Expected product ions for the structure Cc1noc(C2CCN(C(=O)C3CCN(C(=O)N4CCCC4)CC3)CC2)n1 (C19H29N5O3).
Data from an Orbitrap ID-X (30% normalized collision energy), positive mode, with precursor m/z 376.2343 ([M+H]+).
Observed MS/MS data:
pico 55.0543 intens. 0.023 C4H7+
pico 98.0601 intens. 0.308 C5H8NO+
pico 110.0601 intens. 0.074 C6H8NO+
pico 156.0656 intens. 0.028
pico 168.1133 intens. 0.218 C8H14N3O+
pico 181.1338 intens. 0.025 C10H17N2O+
pico 194.0926 intens. 0.385 C9H12N3O2+
pico 209.1287 intens. 0.161 C11H17N2O2+
pico 261.1712 intens. 0.198 C14H21N4O+
pico 262.1553 intens. 0.330 C14H20N3O2+
pico 277.1665 intens. 0.023 C14H21N4O2+
pico 305.1611 intens. 1.000 C15H21N4O3+
pico 323.1718 intens. 0.024
pico 376.2342 intens. 0.045 C19H30N5O3+
